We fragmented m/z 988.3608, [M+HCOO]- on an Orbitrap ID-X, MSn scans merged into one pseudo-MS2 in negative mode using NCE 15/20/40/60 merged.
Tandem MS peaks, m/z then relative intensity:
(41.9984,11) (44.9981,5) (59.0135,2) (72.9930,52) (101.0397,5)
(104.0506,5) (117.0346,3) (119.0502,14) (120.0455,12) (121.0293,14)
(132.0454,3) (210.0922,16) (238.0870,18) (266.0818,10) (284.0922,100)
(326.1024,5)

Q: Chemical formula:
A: C50H57NO17
Q: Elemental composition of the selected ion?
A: C51H58NO19-
Q: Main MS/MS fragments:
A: 284.0922 C16H14NO4-; 266.0818 C16H12NO3-; 238.0870 C15H12NO2-; 210.0922 C14H12NO-; 121.0293 C7H5O2-; 120.0455 C7H6NO-; 119.0502 C8H7O-; 41.9984 CNO-
Q: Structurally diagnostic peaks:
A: 41.9984 = cyanate
Q: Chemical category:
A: Prenol lipids
Q: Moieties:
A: ester; amide; ketone; alcohol; glycoside; benzene ring
Q: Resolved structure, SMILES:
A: CC(=O)OC12COC1CC(OC1OCC(O)C(O)C1O)C1(C)C(=O)C(O)C3=C(C)C(OC(=O)C(O)C(NC(=O)c4ccccc4)c4ccccc4)CC(O)(C(OC(=O)c4ccccc4)C21)C3(C)C
Q: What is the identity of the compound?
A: 10-Deacetyl-7-xylosyl Paclitaxel
